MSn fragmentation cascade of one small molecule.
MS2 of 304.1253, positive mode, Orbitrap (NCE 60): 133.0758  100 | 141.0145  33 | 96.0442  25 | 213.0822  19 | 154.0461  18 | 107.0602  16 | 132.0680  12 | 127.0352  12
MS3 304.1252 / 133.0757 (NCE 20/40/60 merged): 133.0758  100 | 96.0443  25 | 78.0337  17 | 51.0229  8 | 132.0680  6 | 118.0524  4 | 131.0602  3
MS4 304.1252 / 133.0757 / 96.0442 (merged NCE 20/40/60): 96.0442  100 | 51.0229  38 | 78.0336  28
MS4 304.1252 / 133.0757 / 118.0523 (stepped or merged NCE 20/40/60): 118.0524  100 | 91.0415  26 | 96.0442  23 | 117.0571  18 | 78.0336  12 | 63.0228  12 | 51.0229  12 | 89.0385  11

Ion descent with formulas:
C16H16F2N3O+, minus C8H7F2NO gives C8H9N2+, minus CH3 gives C7H6N2+
How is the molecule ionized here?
[M+H]+
Write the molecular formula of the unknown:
C16H15F2N3O
Please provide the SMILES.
c1(N2CC(N(C)C(=O)c3c(F)cccc3F)C2)ccccn1
